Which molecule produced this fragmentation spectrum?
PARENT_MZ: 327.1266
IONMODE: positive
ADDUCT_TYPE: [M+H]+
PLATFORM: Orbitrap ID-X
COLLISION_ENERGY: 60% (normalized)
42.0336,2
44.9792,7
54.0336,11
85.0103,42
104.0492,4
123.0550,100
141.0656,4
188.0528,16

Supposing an [M+H]+ ion, M works out to 327.1266 - 1.0073 = 326.1193 Da.
Accurate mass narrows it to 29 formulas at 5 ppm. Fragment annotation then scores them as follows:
C17H18N4OS -2.5 ppm, 98%
C9H20ClFN8S -3.4 ppm, 96%
C10H23N4O4PS +4.8 ppm, 98%
Coverage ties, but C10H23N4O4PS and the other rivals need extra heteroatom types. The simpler C17H18N4OS is right (-2.5 ppm; RDBE 11).
Assigned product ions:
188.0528 C11H10NS+, loss of C6H9N3O
123.0550 C6H7N2O+, loss of C11H12N2S
54.0336 C3H4N+, loss of C14H15N3OS
Bond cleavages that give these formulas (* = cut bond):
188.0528 *CCc1csc(-c2ccccc2)n1
123.0550 *C(=O)c1cc(C)nn1C
Structure: Cc1cc(C(=O)NCCc2csc(-c3ccccc3)n2)n(C)n1 (C17H18N4OS).
